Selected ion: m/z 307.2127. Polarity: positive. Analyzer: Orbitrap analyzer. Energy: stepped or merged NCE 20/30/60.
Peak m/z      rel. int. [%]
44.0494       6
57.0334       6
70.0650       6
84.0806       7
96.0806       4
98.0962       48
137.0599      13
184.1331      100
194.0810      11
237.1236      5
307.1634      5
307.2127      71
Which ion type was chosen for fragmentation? [M+H]+
Neutral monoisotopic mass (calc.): 306.2056
What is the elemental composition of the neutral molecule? C16H26N4O2
Product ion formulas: 184.1331 C10H18NO2+, 137.0599 C8H9O2+, 98.0962 C6H12N+
Structure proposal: Cc1cnc(N(C)C2CCCN(CC3COCCO3)C2)nc1
